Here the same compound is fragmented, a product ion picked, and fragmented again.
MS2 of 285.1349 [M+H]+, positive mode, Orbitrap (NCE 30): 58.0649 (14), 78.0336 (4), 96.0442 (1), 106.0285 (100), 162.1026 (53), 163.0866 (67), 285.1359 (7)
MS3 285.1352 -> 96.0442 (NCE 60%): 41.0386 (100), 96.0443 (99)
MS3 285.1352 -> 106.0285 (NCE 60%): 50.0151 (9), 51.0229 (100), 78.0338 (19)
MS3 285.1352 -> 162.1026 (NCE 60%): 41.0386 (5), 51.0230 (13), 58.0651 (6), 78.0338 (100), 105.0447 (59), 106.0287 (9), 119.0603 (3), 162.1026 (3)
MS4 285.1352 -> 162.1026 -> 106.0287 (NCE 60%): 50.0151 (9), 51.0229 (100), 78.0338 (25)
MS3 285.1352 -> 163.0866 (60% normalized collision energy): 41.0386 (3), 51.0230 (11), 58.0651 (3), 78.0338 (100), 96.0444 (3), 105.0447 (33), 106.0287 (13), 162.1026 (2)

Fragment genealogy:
C15H17N4O2+ -(C9H13N3O)-> C6H4NO+
C15H17N4O2+ -(C6H5NO2)-> C9H12N3+
C15H17N4O2+ -(C6H6N2O)-> C9H11N2O+
1. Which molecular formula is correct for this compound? C15H16N4O2
2. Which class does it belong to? Organoheterocyclic compounds > Pyridines and derivatives > Pyridinecarboxylic acids and derivatives
3. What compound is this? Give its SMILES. CC(CNC(=O)c1cccnc1)NC(=O)c1cccnc1
4. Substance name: Nicaraven
